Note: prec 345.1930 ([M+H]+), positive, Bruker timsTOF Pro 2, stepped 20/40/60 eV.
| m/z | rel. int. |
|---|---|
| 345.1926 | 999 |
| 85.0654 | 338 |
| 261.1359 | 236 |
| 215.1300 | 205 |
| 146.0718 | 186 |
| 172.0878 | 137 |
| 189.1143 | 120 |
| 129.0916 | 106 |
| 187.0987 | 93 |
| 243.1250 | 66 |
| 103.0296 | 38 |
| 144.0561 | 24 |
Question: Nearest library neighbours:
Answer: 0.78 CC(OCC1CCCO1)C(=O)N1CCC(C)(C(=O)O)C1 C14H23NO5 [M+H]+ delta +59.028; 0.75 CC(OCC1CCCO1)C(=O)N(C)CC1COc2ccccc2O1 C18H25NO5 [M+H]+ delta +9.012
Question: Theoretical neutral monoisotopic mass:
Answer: 344.1848
Question: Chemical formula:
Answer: C18H24N4O3
Question: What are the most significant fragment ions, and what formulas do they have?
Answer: 261.1359 C13H17N4O2+, 215.1300 C12H15N4+, 172.0878 C10H10N3+, 146.0718 C8H8N3+, 85.0654 C5H9O+
Question: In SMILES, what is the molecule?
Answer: CC(OCC1CCCO1)C(=O)N1CCN(c2cc(C#N)ccn2)CC1
Question: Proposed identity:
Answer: 2-(4-{2-[(oxolan-2-yl)methoxy]propanoyl}piperazin-1-yl)pyridine-4-carbonitrile
